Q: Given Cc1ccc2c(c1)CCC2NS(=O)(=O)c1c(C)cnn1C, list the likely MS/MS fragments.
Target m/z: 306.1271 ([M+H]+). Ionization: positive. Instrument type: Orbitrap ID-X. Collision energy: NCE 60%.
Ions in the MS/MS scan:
56.049 ... 11
79.980 ... 4
91.054 ... 6
95.060 ... 29
96.068 ... 15
97.076 ... 100
131.085 ... 19
176.049 ... 10
